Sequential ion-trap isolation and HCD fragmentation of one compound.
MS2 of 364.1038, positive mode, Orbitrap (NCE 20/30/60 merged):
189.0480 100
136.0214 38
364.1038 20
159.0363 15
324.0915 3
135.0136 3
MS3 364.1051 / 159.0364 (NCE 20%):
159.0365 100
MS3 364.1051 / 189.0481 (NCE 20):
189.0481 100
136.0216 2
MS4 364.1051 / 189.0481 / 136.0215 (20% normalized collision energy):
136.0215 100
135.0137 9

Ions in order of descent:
C16H16F2N5OS+, minus C10H11N3S gives C6H5F2N2O+
C16H16F2N5OS+, minus C6H7F2N3O gives C10H9N2S+, minus C3H3N gives C7H6NS+
ADDUCT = [M+H]+
FORMULA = C16H15F2N5OS
SMILES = Cn1ncc(C(=O)NCCc2nc(-c3ccccn3)cs2)c1C(F)F
